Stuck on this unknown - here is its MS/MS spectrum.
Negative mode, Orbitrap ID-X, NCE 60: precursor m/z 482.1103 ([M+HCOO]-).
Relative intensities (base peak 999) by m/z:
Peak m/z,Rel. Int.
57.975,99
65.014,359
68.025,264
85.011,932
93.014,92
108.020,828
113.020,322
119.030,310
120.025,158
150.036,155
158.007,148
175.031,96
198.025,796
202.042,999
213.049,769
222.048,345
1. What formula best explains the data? C22H17F2N5OS
2. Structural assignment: CC(c1nc(-c2ccc(C#N)cc2)cs1)C(O)(Cn1cncn1)c1ccc(F)cc1F
3. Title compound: Ravuconazole
